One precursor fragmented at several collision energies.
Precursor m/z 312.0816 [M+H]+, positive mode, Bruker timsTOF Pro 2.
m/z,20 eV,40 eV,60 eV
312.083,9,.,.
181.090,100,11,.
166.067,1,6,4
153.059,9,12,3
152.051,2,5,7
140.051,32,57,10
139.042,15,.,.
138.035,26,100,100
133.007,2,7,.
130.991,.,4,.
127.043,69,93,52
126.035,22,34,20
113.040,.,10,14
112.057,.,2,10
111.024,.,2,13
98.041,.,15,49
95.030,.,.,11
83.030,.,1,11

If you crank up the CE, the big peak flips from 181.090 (C10H12FNO+) to 138.035 (C7H5FNO+).
Q: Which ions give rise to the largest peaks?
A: 181.090 C10H12FNO+, 140.051 C7H7FNO+, 138.035 C7H5FNO+, 126.035 C6H5FNO+, 113.040 C6H6FO+, 112.057 C6H7FN+, 111.024 C6H4FO+, 98.041 C5H5FN+
Q: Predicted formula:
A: C13H14FN3O3S
Q: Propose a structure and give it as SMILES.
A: O=S(=O)(Nc1cc(F)ccc1OCC1CC1)c1cn[nH]c1
Q: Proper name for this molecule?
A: N-[2-(cyclopropylmethoxy)-5-fluorophenyl]-1H-pyrazole-4-sulfonamide
